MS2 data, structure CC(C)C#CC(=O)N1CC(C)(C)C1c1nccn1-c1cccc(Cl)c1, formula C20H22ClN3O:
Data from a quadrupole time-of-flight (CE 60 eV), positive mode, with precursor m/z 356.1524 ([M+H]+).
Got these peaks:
94.065/5
95.050/4
116.050/10
117.058/100
125.016/4
156.069/5
179.037/6
191.038/4
203.038/5
217.052/10
233.084/22
